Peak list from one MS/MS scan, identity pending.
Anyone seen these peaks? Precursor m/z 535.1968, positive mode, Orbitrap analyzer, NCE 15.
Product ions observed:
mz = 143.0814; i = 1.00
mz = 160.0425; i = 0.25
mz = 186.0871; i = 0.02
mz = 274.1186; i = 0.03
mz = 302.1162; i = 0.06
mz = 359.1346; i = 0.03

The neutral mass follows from [M+NH4]+ as 535.1968 - 18.0338 = 517.1630 Da.
Taking C23H27N5O7S from the 215 candidates at 5 ppm (-0.3 ppm error, RDBE 13).
MS2 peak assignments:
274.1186 C14H16N3O3+, loss of C9H15N3O4S
160.0425 C6H10NO2S+, loss of C17H21N5O5
143.0814 C6H11N2O2+, loss of C17H20N4O5S
Compound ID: piperacillin; molecular formula C23H27N5O7S; SMILES CCN1CCN(C(=O)NC(C(=O)NC2C(=O)N3C2SC(C)(C)C3C(=O)O)c2ccccc2)C(=O)C1=O
